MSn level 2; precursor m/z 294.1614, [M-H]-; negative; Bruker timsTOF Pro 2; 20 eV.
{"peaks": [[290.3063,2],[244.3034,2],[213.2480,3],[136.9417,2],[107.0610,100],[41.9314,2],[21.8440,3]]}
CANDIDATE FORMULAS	C18H21N3O (+0.7 ppm), C13H21F4N3 (+5.1 ppm), C11H18FN9 (+6.0 ppm), C12H23F2N3O3 (-7.0 ppm), C14H27ClFNO2 (-9.3 ppm); 15 CHNOPSFCl formulas within 10 ppm
FORMULA	C18H21N3O
SMILES	Cc1cnccc1NC(=O)NC1CC(C)(C)c2ccccc21
